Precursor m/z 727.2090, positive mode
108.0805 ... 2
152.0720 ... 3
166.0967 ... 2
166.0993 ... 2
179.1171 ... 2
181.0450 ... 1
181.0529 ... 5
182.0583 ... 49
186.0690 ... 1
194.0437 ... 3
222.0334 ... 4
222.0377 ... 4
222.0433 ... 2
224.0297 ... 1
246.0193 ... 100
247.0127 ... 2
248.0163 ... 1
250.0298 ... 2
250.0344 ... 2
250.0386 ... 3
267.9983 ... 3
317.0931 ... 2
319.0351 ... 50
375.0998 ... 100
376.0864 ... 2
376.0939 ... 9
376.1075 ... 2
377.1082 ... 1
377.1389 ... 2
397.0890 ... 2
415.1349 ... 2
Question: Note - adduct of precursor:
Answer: [2M+Na]+
Question: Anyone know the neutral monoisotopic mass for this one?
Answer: 352.1093
Question: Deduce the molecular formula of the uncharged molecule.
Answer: C16H20N2O5S
Question: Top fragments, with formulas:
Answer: 246.0193 C10H9NNaO3S+; 182.0583 C10H9NNaO+
Question: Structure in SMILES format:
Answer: CCC(C)N(CC(=O)O)S(=O)(=O)c1ccc(OC)c2cccnc12
Question: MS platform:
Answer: Bruker timsTOF Pro 2
Question: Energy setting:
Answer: 60 eV
Question: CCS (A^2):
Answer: 261.5
